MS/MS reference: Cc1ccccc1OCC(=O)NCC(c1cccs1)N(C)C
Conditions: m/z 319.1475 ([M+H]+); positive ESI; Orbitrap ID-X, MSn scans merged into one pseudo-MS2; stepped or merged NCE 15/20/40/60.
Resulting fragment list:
Medium (5–30 %): 93.070 / 109.065 / 126.037
Strong (> 30 %): 91.054 / 111.026 / 121.065 / 138.037 / 274.090
